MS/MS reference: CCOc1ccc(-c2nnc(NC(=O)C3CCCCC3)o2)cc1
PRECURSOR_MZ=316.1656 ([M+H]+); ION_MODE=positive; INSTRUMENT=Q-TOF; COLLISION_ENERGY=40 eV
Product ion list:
strong (>30%): 83.0856 [C6H11+] 135.0559 [C7H7N2O+] 147.0683 163.0871 [C9H11N2O+]
medium (5-30%): 119.0372 189.0662 [C10H9N2O2+] 206.0934 [C10H12N3O2+]
weak (<5%): 93.0339 [C6H5O+]
